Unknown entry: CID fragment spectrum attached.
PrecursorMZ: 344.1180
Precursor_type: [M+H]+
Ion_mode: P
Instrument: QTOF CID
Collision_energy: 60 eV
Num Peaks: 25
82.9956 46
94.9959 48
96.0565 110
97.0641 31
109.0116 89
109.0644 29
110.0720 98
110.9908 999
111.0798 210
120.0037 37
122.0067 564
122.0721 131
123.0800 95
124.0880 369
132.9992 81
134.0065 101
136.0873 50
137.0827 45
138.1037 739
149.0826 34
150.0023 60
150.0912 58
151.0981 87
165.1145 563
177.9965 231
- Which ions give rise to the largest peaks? 177.9965 C8H4NO2S+, 165.1145 C8H13N4+, 138.1037 C7H12N3+, 124.0880 C6H10N3+, 122.0067 C6H4NS+
- Note: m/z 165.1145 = C8H13N4+
- Provide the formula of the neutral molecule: C16H17N5O2S
- Groups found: amide, thiophene
- Resolved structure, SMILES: CC(C)c1nnc2n1CCN(C(=O)c1cc(-c3cccs3)on1)C2
